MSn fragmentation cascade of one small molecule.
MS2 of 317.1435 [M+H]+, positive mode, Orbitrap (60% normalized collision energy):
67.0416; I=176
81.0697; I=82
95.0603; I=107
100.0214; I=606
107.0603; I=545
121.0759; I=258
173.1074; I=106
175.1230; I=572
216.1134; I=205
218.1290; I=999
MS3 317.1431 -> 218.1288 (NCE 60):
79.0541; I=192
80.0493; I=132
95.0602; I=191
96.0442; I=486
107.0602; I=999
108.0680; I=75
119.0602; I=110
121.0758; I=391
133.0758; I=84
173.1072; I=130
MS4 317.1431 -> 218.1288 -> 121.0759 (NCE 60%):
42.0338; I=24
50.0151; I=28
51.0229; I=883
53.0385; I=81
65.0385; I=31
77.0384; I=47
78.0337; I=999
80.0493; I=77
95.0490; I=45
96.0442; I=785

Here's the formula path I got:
C16H21N4OS+ -(C4H5NS)-> C12H16N3O+ -(C5H7NO)-> C7H9N2+
{"formula": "C16H20N4OS", "smiles": "O=C(NCC1CCN(c2ccccn2)CC1)Nc1cccs1"}
